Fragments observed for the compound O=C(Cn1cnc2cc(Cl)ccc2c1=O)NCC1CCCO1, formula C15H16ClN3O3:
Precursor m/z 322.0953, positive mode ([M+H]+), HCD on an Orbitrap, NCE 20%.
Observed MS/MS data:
102.0912 8.7 | 193.0162 7.4 | 211.0268 7.0 | 221.0111 100.0 | 322.0949 8.5
